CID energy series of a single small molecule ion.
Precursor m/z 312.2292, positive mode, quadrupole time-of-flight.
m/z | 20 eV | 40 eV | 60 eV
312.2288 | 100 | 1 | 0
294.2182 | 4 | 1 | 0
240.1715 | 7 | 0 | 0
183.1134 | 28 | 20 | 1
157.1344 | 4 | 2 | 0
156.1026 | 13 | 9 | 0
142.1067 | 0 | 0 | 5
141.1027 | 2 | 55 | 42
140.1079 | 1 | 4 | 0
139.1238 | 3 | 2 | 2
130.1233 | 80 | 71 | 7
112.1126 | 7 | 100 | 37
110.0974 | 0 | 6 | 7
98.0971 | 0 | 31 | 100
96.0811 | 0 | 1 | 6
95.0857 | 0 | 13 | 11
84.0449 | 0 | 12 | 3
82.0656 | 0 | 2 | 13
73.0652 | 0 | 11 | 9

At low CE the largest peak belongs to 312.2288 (C16H30N3O3+); by high CE, 98.0971 (C6H12N+) is largest.
ADDUCT: [M+H]+
FORMULA: C16H29N3O3
SMILES: CC(=O)N1CCC(CNC(=O)N2CC(C)OC(C)(C)C2)CC1
